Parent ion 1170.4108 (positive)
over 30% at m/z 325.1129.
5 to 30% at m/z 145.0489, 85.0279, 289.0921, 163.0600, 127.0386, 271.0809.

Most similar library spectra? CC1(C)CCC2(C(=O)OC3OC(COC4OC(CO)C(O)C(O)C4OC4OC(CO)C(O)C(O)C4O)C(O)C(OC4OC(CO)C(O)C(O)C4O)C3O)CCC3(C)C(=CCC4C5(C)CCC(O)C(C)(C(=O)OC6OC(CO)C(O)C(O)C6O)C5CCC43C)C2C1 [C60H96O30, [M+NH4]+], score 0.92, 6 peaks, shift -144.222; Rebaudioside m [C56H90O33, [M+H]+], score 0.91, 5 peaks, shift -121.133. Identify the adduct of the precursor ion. [M+NH4]+. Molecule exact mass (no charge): 1152.3803. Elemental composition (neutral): C42H72O36. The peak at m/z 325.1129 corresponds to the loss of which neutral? C30H55NO26. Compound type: Organooxygen compounds. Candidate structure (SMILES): OCC1OC(OC2(COC3(COC4(COC5(COC6(COC7(CO)OC(CO)C(O)C7O)OC(CO)C(O)C6O)OC(CO)C(O)C5O)OC(CO)C(O)C4O)OC(CO)C(O)C3O)OC(CO)C(O)C2O)C(O)C(O)C1O. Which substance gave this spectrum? 1-Kestoheptaose. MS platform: Orbitrap ID-X. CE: merged NCE 15/20/60.
